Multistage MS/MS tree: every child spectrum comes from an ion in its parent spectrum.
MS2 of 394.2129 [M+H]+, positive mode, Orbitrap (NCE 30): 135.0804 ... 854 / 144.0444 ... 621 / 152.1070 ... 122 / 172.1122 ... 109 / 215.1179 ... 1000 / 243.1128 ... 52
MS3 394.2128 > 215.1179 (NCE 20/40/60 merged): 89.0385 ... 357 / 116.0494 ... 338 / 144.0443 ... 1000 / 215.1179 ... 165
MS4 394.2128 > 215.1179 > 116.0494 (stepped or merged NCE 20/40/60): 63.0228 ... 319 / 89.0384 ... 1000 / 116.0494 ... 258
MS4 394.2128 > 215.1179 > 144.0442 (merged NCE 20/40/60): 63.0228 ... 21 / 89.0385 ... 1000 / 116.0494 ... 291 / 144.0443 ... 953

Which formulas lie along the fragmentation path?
C23H28N3O3+ -(C10H13NO2)-> C13H15N2O+ -(C5H9NO)-> C8H6N+
C23H28N3O3+ -(C10H13NO2)-> C13H15N2O+ -(C4H9N)-> C9H6NO+
Based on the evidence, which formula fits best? C23H27N3O3. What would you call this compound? EiM08-08651. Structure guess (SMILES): c1(CCNC(=O)C(NC(=O)c2cc3ccccc3[nH]2)C(C)C)ccc(OC)cc1.
